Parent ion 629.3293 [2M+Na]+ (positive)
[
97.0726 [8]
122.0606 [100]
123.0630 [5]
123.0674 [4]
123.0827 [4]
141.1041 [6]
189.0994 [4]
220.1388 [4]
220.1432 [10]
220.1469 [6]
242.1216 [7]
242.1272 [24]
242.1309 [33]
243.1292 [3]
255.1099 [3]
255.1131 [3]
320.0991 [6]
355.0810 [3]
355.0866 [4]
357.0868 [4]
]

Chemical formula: C15H21N5O2. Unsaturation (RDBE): 8. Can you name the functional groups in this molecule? amide; tertiary amine; piperazine. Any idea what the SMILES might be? Cc1noc(C2CN(C(=O)c3ccc(C)n3C)CCN2C)n1. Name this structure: 4-(1,5-dimethyl-1H-pyrrole-2-carbonyl)-1-methyl-2-(3-methyl-1,2,4-oxadiazol-5-yl)piperazine. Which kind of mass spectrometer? Bruker timsTOF Pro 2. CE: 60 eV. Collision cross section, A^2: 242.8.
